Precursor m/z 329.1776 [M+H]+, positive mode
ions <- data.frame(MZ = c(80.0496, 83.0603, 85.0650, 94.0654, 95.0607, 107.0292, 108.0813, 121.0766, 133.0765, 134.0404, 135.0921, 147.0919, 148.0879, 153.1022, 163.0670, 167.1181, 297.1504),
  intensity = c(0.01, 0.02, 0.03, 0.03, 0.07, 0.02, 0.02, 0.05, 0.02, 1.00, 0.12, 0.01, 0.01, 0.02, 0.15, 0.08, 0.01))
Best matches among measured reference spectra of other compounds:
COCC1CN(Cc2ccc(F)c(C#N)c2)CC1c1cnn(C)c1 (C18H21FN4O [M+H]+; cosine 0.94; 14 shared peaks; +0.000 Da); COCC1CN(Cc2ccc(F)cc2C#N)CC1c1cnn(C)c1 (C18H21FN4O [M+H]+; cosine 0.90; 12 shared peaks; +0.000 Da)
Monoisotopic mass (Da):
328.1699
Formula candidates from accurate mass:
C12H29ClN4O2S (+1.1 ppm), C18H21FN4O (+1.2 ppm), C15H27F3O2S (+5.9 ppm), C13H27F2N2O3P (-7.4 ppm), C13H28O9 (-9.2 ppm); 41 CHNOPSFCl formulas within 10 ppm
MolecularFormula:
C18H21FN4O
For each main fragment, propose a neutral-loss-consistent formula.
167.1181 C9H15N2O+, 163.0670 C9H8FN2+, 135.0921 C8H11N2+, 134.0404 C8H5FN+, 121.0766 C7H9N2+, 95.0607 C5H7N2+, 94.0654 C6H8N+, 85.0650 C5H9O+
Canonical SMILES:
COCC1CN(Cc2cc(C#N)ccc2F)CC1c1cnn(C)c1
Which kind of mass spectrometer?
Bruker timsTOF Pro 2
Collision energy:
40 eV
Collision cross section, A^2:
182.4
